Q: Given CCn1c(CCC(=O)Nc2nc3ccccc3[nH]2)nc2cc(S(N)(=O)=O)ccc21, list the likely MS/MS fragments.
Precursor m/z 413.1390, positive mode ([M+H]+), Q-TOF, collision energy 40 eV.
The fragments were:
large, >30%: 280.075 | medium, 5-30%: 134.072 / 238.066 / 282.073 | small, <5%: 252.044 / 252.080
